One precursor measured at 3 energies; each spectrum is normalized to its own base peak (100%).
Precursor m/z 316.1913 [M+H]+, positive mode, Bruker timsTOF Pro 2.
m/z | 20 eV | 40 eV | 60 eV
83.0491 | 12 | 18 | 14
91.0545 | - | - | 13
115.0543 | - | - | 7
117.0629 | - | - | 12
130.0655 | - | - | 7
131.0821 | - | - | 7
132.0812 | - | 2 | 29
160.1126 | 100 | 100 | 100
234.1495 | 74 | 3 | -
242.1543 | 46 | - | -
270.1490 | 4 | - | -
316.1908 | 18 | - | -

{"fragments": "242.1543 C16H20NO+; 234.1495 C14H20NO2+; 160.1126 C11H14N+; 132.0812 C9H10N+; 91.0545 C7H7+; 83.0491 C5H7O+", "formula": "C19H25NO3", "smiles": "CCOC(=O)C1(Cc2ccccc2)CCCN1C(=O)C1CC1C"}
